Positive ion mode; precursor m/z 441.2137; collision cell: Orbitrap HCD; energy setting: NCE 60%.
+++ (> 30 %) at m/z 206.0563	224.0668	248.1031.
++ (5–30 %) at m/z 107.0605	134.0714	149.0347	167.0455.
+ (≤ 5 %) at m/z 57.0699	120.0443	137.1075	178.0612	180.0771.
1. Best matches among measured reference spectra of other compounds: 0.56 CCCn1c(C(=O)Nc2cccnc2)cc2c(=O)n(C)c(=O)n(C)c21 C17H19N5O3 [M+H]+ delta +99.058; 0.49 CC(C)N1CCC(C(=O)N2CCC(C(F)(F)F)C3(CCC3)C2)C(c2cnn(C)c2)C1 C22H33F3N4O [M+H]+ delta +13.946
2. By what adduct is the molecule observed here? [M+H]+
3. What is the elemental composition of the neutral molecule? C23H28N4O5
4. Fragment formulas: 248.1031 C12H14N3O3+, 206.0563 C9H8N3O3+, 180.0771 C8H10N3O2+, 178.0612 C8H8N3O2+, 134.0714 C7H8N3+, 120.0443 C7H6NO+, 57.0699 C4H9+
5. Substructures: ester; amide; benzene ring; pyrimidine
6. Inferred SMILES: CCCCOC(=O)c1ccc(NC(=O)c2cc3c(=O)n(C)c(=O)n(C)c3n2CCC)cc1
